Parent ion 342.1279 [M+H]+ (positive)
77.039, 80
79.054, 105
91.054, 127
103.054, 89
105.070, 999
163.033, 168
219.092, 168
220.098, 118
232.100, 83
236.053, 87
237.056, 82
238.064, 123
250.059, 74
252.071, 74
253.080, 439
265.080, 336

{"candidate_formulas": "C13H22F2NO5P (+0.8 ppm), C18H19N3O2S (+2.4 ppm), C11H16FN9OS (+6.9 ppm); 66 CHNOPSFCl formulas within 10 ppm", "formula": "C18H19N3O2S", "precursor_ion": "C18H20N3O2S+", "fragments": "163.033 C8H7N2S+; 105.070 C8H9+; 103.054 C8H7+; 91.054 C7H7+; 79.054 C6H7+; 77.039 C6H5+", "groups": "amide; methoxy; benzene ring; thiophene; pyrazole", "smiles": "c1cc(-c2ccsc2)nn1CC(=O)NCc1cccc(COC)c1", "instrument": "Bruker timsTOF Pro 2", "collision_energy": "40 eV", "ccs": "185.2"}
